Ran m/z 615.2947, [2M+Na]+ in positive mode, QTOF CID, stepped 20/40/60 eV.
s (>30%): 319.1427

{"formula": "C18H20N2O2"}
